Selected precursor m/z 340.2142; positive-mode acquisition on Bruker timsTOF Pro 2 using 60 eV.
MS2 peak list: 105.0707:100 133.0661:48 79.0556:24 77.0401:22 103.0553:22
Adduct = [M+H]+
Formula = C19H25N5O
Smiles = Cc1ccc(C(=O)N2CCN(c3ccnc(N(C)C)n3)CC2)cc1C
